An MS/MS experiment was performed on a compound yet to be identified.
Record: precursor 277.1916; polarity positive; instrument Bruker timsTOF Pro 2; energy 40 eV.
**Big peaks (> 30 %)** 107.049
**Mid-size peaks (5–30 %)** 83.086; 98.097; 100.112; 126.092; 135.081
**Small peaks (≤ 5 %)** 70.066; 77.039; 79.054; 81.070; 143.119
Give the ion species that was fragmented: [M+H]+. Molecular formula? C16H24N2O2. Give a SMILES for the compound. CC(Cc1ccc(O)cc1)NC(=O)N1CCCCCC1.
